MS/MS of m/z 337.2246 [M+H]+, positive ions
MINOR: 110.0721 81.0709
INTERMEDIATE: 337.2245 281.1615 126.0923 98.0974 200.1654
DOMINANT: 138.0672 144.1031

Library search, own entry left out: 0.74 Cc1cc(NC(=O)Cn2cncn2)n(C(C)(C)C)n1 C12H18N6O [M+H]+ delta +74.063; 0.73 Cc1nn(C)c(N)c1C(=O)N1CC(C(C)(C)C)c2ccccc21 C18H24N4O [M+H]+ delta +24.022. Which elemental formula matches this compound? C17H28N4O3. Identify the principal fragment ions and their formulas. 281.1615 C13H21N4O3+; 200.1654 C11H22NO2+; 144.1031 C7H14NO2+; 138.0672 C6H8N3O+; 126.0923 C7H12NO+; 110.0721 C5H8N3+; 98.0974 C6H12N+. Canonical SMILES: Cc1cc(NC(=O)N2CC(C(=O)OC(C)(C)C)CCC2C)n(C)n1. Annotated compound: tert-butyl 1-[(1,3-dimethyl-1H-pyrazol-5-yl)carbamoyl]-6-methylpiperidine-3-carboxylate. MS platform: Bruker timsTOF Pro 2. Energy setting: stepped 20/40/60 eV. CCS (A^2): 184.4.
